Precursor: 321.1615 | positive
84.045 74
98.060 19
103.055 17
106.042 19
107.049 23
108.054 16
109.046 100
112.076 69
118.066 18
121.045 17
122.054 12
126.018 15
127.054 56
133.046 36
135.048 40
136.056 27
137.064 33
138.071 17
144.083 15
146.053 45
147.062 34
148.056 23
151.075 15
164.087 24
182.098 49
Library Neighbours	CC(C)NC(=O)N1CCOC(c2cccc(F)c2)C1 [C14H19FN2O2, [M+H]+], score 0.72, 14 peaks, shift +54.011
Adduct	[M+H]+
Formula	C17H21FN2O3
Fragments	182.098 C10H13FNO+; 127.054 C10H7+; 112.076 C6H10NO+; 109.046 C7H6F+; 84.045 C4H6NO+
Diagnostic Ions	109.046 = fluorobenzyl
Groups	amide; lactam; benzene ring; morpholine; aryl fluoride
Smiles	c1ccc(F)cc1C1CN(C(=O)C2CC(=O)N(CC)C2)CCO1
Instrument	Bruker timsTOF Pro 2
Collision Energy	60 eV
Ccs	176.6
